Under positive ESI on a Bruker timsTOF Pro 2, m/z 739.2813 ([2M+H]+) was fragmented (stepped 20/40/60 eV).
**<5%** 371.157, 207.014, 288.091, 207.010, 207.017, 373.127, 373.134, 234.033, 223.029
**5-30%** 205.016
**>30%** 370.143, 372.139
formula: C19H20ClN5O
fragments: 370.143 C19H21ClN5O+; 205.016 C10H6ClN2O+
groups: amide; benzene ring; piperidine; pyrazole; aryl chloride
smiles: Cc1n[nH]cc1C1CCN(C(=O)c2ccn(-c3ccccc3Cl)n2)CC1
